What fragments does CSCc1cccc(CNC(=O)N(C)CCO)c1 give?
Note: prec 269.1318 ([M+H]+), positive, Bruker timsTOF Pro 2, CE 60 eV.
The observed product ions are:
105.070 | 1.000,
103.055 | 0.985,
77.039 | 0.937,
79.055 | 0.744,
91.055 | 0.479,
104.063 | 0.277,
78.047 | 0.266,
146.061 | 0.202
